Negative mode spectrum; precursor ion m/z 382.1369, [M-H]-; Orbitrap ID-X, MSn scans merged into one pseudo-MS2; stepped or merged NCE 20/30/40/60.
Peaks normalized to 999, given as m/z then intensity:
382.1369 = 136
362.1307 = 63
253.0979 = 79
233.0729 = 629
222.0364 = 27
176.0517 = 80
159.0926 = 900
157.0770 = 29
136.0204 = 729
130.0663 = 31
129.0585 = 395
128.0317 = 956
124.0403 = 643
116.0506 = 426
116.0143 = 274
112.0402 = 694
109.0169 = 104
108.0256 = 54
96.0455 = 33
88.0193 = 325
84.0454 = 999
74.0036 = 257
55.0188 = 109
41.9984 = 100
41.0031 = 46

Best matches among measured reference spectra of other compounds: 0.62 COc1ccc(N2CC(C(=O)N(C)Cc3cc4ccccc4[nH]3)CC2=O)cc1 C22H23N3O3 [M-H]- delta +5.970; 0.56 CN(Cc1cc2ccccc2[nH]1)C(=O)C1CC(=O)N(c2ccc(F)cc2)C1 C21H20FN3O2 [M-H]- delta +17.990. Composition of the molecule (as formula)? C21H19F2N3O2. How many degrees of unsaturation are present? 13. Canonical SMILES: CN(Cc1cc2ccccc2[nH]1)C(=O)C1CC(=O)N(c2c(F)cccc2F)C1.
